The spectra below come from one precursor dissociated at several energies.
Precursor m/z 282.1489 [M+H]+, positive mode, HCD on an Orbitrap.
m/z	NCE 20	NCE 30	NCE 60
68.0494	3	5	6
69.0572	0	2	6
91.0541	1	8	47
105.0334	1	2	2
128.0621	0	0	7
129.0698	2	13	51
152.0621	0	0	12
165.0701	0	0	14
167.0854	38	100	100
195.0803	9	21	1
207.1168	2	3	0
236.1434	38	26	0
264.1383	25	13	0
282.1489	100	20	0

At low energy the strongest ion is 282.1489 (C18H20NO2+), but at high energy 167.0854 (C13H11+) outgrows it.
Q: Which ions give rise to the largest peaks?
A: 264.1383 C18H18NO+, 236.1434 C17H18N+, 195.0803 C14H11O+, 167.0854 C13H11+, 165.0701 C13H9+, 129.0698 C10H9+, 91.0541 C7H7+
Q: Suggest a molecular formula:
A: C18H19NO2
Q: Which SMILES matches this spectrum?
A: O=C(O)C(c1ccccc1)(c1ccccc1)C1CCNC1
